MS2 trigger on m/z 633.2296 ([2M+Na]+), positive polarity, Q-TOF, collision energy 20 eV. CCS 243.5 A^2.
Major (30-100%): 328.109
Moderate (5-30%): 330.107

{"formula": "C15H19N3O2S"}
